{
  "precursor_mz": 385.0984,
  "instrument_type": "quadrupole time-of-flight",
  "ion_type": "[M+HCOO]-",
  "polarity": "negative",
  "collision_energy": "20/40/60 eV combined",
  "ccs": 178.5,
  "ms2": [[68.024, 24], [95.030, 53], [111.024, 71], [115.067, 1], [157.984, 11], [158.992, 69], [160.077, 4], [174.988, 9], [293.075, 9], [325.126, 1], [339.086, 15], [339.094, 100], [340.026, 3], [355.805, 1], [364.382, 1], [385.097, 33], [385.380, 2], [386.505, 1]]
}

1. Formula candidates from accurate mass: C14H17FN4O3S (-1.0 ppm), C11H18F2N4O4S (-4.4 ppm), C10H18F5N2O3P (+7.9 ppm), C10H17FN4O8 (-8.4 ppm), C14H18Cl2N6 (+9.4 ppm); 90 CHNOPSFCl formulas within 10 ppm
2. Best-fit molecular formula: C14H17FN4O3S
3. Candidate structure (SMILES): O=S(=O)(c1cccc(F)c1)N1CCCC(O)(Cn2ccnn2)C1
